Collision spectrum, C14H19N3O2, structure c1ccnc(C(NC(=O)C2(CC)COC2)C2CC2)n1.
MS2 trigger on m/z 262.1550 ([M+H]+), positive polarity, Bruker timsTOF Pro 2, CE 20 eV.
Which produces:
strong (>30%): 133.0766 [C8H9N2+]
medium (5-30%): 131.0609 [C8H7N2+] 232.1452 [C13H18N3O+] 262.1559 [C14H20N3O2+]
weak (<5%): 118.0530 [C7H6N2+] 174.1030 [C10H12N3+] 214.1344 [C13H16N3+]
